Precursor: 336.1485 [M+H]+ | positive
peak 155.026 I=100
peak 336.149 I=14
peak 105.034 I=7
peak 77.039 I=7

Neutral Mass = 335.1401
Formula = C17H22ClN3O2
Fragments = 155.026 C8H8ClO+; 105.034 C7H5O+; 77.039 C6H5+
Smiles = COc1ccc(CN2CCCC(c3nnc(C)o3)C2C)cc1Cl
Instrument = Bruker timsTOF Pro 2
Collision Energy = stepped 20/40/60 eV
Ccs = 183.2
